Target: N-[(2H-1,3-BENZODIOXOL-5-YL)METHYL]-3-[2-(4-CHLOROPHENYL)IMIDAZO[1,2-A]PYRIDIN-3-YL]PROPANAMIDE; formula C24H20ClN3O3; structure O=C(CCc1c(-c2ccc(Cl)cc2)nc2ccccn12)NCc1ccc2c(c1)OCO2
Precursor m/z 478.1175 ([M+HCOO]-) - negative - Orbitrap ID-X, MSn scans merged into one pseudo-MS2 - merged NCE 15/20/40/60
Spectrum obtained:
**Large [30-100%]** 44.998 / 227.038 / 255.069 / 281.048 / 432.112
**Medium [5-30%]** 93.046 / 118.066 / 204.066 / 253.054 / 279.033 / 280.041
**Small [0-5%]** 91.019 / 120.045 / 143.061 / 241.054 / 245.072 / 251.038 / 283.064 / 478.117
